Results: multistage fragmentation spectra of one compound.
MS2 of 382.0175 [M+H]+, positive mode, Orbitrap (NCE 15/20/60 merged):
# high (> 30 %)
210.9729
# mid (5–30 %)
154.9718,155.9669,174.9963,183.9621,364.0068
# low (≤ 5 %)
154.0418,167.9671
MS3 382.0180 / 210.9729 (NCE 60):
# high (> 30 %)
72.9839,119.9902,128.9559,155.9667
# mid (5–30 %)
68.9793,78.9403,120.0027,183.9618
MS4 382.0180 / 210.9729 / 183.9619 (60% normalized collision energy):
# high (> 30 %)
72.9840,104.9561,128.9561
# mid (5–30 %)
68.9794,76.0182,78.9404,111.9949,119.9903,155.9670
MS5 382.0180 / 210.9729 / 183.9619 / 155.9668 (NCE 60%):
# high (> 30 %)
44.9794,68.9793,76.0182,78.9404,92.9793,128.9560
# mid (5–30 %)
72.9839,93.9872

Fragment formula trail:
C16H14Cl2N3O2S+, minus C8H10ClNO gives C8H4ClN2OS+, minus CHN gives C7H3ClNOS+, minus CO gives C6H3ClNS+
Which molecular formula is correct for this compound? C16H13Cl2N3O2S
Resolved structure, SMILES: O=C(NCC(O)c1cccc(Cl)c1)c1cn[nH]c1-c1ccc(Cl)s1
